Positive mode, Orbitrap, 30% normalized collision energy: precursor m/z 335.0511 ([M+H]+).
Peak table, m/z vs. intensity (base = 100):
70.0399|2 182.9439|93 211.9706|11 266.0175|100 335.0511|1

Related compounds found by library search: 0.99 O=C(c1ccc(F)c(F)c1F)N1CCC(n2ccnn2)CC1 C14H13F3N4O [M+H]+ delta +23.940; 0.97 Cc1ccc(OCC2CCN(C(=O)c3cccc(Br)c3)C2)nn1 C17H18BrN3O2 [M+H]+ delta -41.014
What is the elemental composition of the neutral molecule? C14H15BrN4O
Which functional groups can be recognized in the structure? amide; benzene ring; piperidine; aryl bromide
Canonical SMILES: O=C(c1cccc(Br)c1)N1CCC(n2ccnn2)CC1
